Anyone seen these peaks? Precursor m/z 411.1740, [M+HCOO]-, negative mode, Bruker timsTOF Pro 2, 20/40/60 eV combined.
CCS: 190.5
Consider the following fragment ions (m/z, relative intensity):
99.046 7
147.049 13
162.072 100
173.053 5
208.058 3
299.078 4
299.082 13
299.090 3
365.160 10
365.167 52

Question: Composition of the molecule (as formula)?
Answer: C19H24F2N2O3
Question: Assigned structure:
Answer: C12(CCOC1C)CN(C(=O)NCC1(c3ccc(F)cc3F)CC1)CCO2
